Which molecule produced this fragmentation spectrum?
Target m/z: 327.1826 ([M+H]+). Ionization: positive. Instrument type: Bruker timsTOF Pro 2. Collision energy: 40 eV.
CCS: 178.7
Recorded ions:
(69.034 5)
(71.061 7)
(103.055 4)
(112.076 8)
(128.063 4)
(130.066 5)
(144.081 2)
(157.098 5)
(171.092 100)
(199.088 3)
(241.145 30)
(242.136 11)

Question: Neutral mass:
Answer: 326.1743
Question: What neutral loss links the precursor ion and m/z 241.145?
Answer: C4H6O2
Question: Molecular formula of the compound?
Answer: C18H22N4O2
Question: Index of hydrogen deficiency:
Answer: 10
Question: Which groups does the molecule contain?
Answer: amide, lactam, benzene ring, pyrazole
Question: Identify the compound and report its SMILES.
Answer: Cc1nn(CC(=O)N2CCNC(=O)CC2C)cc1-c1ccccc1
